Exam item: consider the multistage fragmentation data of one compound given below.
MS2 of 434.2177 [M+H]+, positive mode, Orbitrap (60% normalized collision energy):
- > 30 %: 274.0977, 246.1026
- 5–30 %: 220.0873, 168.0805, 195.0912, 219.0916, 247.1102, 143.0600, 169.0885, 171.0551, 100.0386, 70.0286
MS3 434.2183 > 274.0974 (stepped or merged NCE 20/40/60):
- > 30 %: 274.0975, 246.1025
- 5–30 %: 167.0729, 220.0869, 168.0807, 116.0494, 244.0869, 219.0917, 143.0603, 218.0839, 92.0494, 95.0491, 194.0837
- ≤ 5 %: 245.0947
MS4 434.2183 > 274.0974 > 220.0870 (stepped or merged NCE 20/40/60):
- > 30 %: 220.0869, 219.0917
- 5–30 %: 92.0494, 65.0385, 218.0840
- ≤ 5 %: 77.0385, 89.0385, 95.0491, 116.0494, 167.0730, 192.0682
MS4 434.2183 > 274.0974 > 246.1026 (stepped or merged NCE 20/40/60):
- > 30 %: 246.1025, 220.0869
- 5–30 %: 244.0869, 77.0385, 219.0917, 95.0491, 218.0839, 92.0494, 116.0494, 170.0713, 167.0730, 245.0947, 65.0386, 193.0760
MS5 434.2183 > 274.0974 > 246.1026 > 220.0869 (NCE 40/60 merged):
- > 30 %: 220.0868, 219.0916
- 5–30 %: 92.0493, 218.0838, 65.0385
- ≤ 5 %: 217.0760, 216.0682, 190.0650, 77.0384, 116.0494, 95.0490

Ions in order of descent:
C24H28N5O3+ -(C7H16N2O2)-> C17H12N3O+ -(CO)-> C16H12N3+ -(C2H2)-> C14H10N3+
Elemental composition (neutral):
C24H27N5O3
Any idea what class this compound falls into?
Organoheterocyclic compounds > Diazines > Pyrimidines and pyrimidine derivatives
Assigned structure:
O=C(CCCCCCNC(=O)c1cnc(N(c2ccccc2)c2ccccc2)nc1)NO
